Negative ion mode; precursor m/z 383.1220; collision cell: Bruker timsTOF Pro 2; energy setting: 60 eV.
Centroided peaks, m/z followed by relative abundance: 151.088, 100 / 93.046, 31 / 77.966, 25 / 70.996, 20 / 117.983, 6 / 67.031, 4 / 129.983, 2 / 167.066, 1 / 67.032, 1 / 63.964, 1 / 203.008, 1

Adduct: [M-H]-
Neutral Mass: 384.1290
Precursor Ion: C16H23N4O3S2-
Fragments: 151.088 C8H11N2O-, 93.046 C5H5N2-, 77.966 NO2S-
Formula: C16H24N4O3S2
Rdbe: 7
Groups: sulfonamide; pyrazole; thiazole
Smiles: c1(S(=O)(=O)NCCc2csc(C(C)C)n2)cnn(C2CCOCC2)c1
